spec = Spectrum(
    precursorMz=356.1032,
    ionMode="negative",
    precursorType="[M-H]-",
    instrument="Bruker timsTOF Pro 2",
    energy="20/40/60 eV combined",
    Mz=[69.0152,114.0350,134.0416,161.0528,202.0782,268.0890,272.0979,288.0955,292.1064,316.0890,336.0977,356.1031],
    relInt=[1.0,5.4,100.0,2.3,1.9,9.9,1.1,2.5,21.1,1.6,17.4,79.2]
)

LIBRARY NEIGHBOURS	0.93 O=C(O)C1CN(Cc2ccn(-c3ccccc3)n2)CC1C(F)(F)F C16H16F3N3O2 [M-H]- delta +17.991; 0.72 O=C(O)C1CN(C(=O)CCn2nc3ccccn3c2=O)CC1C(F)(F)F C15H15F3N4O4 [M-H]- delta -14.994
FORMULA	C16H15F4N3O2
FRAGMENTS	336.0977 C16H13F3N3O2-, 292.1064 C15H13F3N3-, 268.0890 C15H11FN3O-
SMILES	O=C(O)C1CN(Cc2ccn(-c3ccc(F)cc3)n2)CC1C(F)(F)F
